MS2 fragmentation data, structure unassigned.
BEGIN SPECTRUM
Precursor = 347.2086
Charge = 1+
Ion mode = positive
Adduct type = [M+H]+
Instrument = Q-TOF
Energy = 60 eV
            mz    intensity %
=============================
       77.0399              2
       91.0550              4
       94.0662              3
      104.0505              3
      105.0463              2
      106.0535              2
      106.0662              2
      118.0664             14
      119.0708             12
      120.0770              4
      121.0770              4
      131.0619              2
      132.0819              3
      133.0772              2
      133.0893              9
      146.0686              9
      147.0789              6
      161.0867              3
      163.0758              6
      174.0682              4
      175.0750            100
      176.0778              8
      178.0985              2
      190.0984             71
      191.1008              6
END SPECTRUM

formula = C18H26N4O3
groups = amide; pyridine; pyrazole
smiles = c1(C)nc2c(c(C)c1CNC(=O)COC1CCCCC1)c(=O)[nH]n2C
